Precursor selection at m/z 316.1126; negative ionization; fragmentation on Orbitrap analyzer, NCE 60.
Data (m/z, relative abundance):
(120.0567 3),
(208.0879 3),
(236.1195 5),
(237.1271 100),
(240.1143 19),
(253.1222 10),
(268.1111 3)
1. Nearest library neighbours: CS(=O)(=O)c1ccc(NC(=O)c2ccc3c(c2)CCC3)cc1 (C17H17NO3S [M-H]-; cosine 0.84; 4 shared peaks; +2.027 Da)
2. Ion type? [M-H]-
3. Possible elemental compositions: C16H19N3O2S (+0.2 ppm), C8H23N5O4S2 (+2.3 ppm), C10H25Cl2N5S (-2.8 ppm); 24 CHNOPSFCl formulas within 5 ppm
4. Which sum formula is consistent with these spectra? C16H19N3O2S
5. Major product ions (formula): 237.1271 C15H15N3-; 236.1195 C15H14N3-; 120.0567 C6H6N3-
6. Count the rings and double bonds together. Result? 9
7. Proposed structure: CCc1cc(Nc2ccc(S(C)(=O)=O)cc2)nc(C2CC2)n1
